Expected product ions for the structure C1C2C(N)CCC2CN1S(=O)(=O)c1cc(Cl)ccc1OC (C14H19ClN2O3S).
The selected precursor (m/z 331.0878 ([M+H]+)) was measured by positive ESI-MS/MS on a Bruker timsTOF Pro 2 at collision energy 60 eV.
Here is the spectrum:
  "75.023","13" <C6H3+>
  "77.039","38" <C6H5+>
  "79.054","20" <C6H7+>
  "80.050","16" <C5H6N+>
  "81.070","7" <C6H9+>
  "82.065","5" <C5H8N+>
  "94.065","19" <C6H8N+>
  "108.081","20" <C7H10N+>
  "111.000","100" <C6H4Cl+>
  "113.016","12" <C4H5N2S+>
  "125.987","18" <C6H3ClO+>
  "139.006","7"
CCS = 175.0
